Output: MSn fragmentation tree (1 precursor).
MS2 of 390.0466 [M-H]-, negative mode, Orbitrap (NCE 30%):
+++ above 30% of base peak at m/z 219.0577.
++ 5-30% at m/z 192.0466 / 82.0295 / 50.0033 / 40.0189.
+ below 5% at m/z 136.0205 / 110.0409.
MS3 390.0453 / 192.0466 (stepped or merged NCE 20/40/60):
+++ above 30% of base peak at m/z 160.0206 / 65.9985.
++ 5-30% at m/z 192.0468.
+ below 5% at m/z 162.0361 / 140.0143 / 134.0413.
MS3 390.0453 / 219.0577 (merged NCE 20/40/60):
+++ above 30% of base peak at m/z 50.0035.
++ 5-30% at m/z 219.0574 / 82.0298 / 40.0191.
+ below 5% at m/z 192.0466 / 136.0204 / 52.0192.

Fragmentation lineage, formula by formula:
C18H11ClF2N3O3-, minus C7H3ClFNO gives C11H8FN2O2-
Formula: C18H12ClF2N3O3
Smiles: COc1cc(=O)n(-c2ccc(F)cc2)nc1C(=O)Nc1ccc(F)c(Cl)c1
